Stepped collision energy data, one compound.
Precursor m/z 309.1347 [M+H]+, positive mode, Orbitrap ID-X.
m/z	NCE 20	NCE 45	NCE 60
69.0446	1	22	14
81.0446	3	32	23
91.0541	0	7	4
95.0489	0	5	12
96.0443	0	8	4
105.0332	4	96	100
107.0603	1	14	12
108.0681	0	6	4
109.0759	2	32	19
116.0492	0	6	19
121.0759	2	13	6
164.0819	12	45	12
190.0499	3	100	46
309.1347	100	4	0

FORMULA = C17H16N4O2
NAME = 3-{3-[(1H-imidazol-1-yl)methyl]azetidine-1-carbonyl}-5-phenyl-1,2-oxazole
SMILES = c1ccccc1-c1cc(C(=O)N2CC(Cn3ccnc3)C2)no1
